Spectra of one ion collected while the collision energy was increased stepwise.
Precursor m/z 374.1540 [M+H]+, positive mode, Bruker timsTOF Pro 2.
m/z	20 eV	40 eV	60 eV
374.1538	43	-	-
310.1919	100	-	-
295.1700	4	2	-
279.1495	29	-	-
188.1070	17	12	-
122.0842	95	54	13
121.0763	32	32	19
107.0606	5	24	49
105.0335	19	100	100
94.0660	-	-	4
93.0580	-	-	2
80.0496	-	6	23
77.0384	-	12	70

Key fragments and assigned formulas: 188.1070 C12H14NO+, 122.0842 C7H10N2+, 121.0763 C7H9N2+, 107.0606 C6H7N2+, 105.0335 C7H5O+, 80.0496 C5H6N+, 77.0384 C6H5+. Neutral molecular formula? C19H23N3O3S. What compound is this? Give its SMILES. S(=O)(=O)(C1CCCN(C(=O)c2ccccc2)C1)N(C)Cc1ccncc1.
